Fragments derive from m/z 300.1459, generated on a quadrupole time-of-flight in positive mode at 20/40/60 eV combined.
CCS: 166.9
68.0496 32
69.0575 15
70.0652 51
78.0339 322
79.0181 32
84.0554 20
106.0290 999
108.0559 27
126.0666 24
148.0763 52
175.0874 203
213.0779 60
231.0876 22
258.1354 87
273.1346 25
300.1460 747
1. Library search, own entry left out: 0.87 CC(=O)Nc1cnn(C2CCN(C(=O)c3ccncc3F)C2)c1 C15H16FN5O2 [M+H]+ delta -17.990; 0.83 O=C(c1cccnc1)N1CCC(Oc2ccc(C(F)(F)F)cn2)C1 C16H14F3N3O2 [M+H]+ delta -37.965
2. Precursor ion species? [M+H]+
3. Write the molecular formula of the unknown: C15H17N5O2
4. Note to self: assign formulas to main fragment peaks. 175.0874 C10H11N2O+, 106.0290 C6H4NO+, 78.0339 C5H4N+
5. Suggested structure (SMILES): CC(=O)Nc1ccn(C2CCN(Cc3ccc(C#N)o3)C2)n1
